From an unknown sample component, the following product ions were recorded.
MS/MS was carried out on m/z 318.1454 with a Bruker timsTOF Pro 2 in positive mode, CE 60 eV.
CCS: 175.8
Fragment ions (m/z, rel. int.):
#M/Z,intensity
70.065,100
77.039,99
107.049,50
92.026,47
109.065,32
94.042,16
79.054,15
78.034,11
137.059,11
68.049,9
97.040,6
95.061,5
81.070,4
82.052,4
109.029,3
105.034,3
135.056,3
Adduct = [M+H]+
Neutral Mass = 317.1376
Precursor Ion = C16H20N3O4+
Fragments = 107.049 C7H7O+; 77.039 C6H5+; 70.065 C4H8N+
Diagnostic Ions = 77.039 = phenyl, 70.065 = pyrrolinium (proline/pyrrolidine immonium)
Formula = C16H19N3O4
Rdbe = 9
Groups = amide; methoxy; benzene ring; pyrrolidine
Smiles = COc1ccc(OCCC(=O)N2CCCC2c2ncon2)cc1
